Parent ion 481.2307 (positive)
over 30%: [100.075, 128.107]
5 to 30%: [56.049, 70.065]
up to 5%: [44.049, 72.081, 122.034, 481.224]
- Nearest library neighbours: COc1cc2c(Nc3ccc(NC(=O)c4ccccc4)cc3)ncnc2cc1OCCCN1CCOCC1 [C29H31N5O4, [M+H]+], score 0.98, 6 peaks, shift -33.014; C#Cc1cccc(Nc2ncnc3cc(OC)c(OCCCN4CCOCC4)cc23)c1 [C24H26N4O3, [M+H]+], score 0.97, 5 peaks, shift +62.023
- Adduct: [M+H]+
- Which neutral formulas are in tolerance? C23H28N8O4 (+0.2 ppm), C17H33ClF4N6O3 (-0.9 ppm), C15H32F4N8O3S (-4.2 ppm); 116 CHNOPSFCl formulas within 5 ppm
- Elemental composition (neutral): C23H28N8O4
- Peak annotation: 128.107 C7H14NO+; 100.075 C5H10NO+; 72.081 C4H10N+; 70.065 C4H8N+; 56.049 C3H6N+
- Which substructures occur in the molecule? methoxy, tertiary amine, benzene ring, morpholine, pyrimidine
- State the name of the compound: Copanlisib
- Suggested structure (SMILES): COc1c(OCCCN2CCOCC2)ccc2c3n(c(=NC(=O)c4cnc(N)nc4)nc12)CCN3
- MS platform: Orbitrap ID-X, MSn scans merged into one pseudo-MS2
- CE: stepped or merged NCE 20/30/40/60
